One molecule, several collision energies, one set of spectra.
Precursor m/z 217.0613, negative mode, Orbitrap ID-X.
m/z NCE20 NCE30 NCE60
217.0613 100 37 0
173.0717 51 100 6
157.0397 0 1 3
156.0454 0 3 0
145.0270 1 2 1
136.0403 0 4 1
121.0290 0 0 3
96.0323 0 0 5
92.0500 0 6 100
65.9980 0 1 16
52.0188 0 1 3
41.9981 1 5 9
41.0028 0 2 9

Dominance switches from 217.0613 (C11H9N2O3-) to 92.0500 (C6H6N-) across the collision energy range.
{"adduct": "[M-H]-", "fragments": "173.0717 C10H9N2O-, 92.0500 C6H6N-, 65.9980 C3NO-", "formula": "C11H10N2O3", "smiles": "CC1=NN(c2ccc(C(=O)O)cc2)C(=O)C1", "name": "4-(3-Methyl-5-oxo-4,5-dihydro-1H-pyrazol-1-yl)benzoic acid"}
